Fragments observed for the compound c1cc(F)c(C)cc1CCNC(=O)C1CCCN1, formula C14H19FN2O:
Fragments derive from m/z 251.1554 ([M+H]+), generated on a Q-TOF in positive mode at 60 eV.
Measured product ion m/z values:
| mz | I | ion |
| :--- | :--- | :--- |
| 68.0494 | 0.04 | C4H6N+ |
| 70.0657 | 1.00 | C4H8N+ |
| 91.0541 | 0.24 | C7H7+ |
| 109.0455 | 0.15 | C7H6F+ |
| 115.0548 | 0.24 |  |
| 116.0631 | 0.04 |  |
| 117.0700 | 0.04 | C9H9+ |
| 122.0526 | 0.04 | C8H7F+ |
| 133.0447 | 0.03 | C9H6F+ |
| 135.0615 | 0.05 | C9H8F+ |
| 137.0761 | 0.04 | C9H10F+ |
Collision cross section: 160.8
